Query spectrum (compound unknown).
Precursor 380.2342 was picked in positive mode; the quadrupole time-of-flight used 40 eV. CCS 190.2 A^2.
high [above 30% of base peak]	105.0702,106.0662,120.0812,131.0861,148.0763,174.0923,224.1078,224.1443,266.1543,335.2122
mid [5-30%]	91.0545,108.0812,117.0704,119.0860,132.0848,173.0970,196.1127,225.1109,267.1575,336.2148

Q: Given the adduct [M+H]+, what is the neutral mass? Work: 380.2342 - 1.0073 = 379.2269 Da.
Mass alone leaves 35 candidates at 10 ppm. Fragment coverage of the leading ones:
C20H30FN3O3 -0.5 ppm, 73%
C23H29N3O2 +2.5 ppm, 90%
C18H30ClN7 +4.8 ppm, 67%
C16H26FN9O +6.6 ppm, 84%
Of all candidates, C23H29N3O2 explains the product ions best (+2.5 ppm, RDBE 11).
Product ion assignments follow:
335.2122 C22H27N2O+, loss of formamide (or NH3 + CO) (CH3NO)
224.1078 C15H14NO+, loss of C8H16N2O
148.0763 C9H10NO+, loss of C14H20N2O
131.0861 C10H11+, loss of C13H19N3O2
105.0702 C8H9+, loss of C15H21N3O2
Portions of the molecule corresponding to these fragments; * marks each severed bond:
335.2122 *C1CCCN1Cc1cccc(NC(=O)CC(C)c2ccccc2C)c1
148.0763 *CC(=O)Nc1cccc(C*)c1
131.0861 *CC(C)c1ccccc1C
Structure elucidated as Cc1ccccc1C(C)CC(=O)Nc1cccc(CN2CCCC2C(N)=O)c1; its formula is C23H29N3O2.
